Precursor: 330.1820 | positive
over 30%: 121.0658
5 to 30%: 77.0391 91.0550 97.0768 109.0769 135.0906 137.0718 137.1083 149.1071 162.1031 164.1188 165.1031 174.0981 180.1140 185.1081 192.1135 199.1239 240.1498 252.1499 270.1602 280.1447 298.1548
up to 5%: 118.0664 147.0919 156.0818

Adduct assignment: [M+H-H2O]+. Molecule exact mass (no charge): 347.1845. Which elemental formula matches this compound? C18H25N3O4. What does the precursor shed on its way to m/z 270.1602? C2H4O2. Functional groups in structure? amide, urea, benzene ring, piperazine. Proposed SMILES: CN(C)C(=O)N1CCN(C(=O)c2cccc3c2OCCO3)C(C)(C)C1. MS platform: Bruker timsTOF Pro 2. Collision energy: 40 eV. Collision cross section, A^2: 177.4.
